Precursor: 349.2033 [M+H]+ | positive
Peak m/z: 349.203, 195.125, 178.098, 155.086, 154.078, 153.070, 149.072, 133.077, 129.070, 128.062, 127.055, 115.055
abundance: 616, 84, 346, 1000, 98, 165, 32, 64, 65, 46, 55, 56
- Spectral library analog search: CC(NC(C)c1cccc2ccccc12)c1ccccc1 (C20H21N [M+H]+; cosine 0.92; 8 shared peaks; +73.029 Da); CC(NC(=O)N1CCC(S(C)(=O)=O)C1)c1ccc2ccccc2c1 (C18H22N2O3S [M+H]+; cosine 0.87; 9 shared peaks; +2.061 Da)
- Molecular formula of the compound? C21H24N4O
- Major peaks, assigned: 195.125 C9H15N4O+; 178.098 C9H12N3O+; 155.086 C12H11+; 154.078 C12H10+; 153.070 C12H9+
- Which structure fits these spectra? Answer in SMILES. CC(NC(=O)c1c[nH]nc1C1CCCNC1)c1cccc2ccccc12
- Instrument: Bruker timsTOF Pro 2
- Which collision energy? stepped 20/40/60 eV
- Collision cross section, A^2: 183.5
